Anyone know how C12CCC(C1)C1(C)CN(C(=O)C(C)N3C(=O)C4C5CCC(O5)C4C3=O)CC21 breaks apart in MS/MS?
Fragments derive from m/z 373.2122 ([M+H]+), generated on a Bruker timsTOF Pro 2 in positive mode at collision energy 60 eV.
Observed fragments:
70.0291; 8.9 "C3H4NO+" | 77.0388; 16.3 "C6H5+"
79.0545; 51.9 "C6H7+" | 95.0495; 31.0 "C6H7O+"
97.0652; 31.5 "C6H9O+" | 105.0336; 7.2 "C7H5O+"
107.0496; 32.8 "C7H7O+" | 120.0814; 7.2 "C8H10N+"
122.0603; 8.7 "C7H8NO+" | 123.0448; 31.1 "C7H7O2+"
150.0556; 16.7 "C8H8NO2+" | 151.0391; 7.2 "C8H7O3+"
152.1442; 67.3 "C10H18N+" | 166.0869; 13.3 "C9H12NO2+"
176.0716; 14.8 "C10H10NO2+" | 194.0822; 100.0 "C10H12NO3+"
Ion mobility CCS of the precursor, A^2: 187.2
